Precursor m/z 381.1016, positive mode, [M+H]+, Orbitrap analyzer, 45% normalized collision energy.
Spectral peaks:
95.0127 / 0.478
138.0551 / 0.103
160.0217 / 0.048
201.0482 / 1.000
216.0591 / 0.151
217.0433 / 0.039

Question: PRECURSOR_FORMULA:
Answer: C19H17N4O3S+
Question: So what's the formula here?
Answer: C19H16N4O3S
Question: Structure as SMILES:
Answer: Cc1nc(-c2ccc(-c3noc(C(C)NC(=O)c4ccco4)n3)cc2)cs1
Question: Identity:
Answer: N-(1-{3-[4-(2-METHYL-1,3-THIAZOL-4-YL)PHENYL]-1,2,4-OXADIAZOL-5-YL}ETHYL)FURAN-2-CARBOXAMIDE
